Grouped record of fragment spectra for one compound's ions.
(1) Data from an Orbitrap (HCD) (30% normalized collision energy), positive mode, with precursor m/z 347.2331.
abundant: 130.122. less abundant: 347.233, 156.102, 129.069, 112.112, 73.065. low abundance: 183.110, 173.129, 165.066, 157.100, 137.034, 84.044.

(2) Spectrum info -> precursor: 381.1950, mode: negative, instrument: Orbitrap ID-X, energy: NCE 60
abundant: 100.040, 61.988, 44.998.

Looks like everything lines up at 346.2258 from 347.2331 as [M+H]+; 346.2256 from 381.1950 as [M+Cl]- neutral.
Q: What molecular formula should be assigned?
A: C20H30N2O3
Q: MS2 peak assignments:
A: from the [M+H]+ precursor, 156.102 C8H14NO2+, 130.122 C7H16NO+, 129.069 C10H9+, 112.112 C7H14N+, 73.065 C4H9O+
Q: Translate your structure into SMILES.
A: O1CCC(CNC(=O)N2CC(C)OC(C)(C)C2)(c2ccccc2)CC1
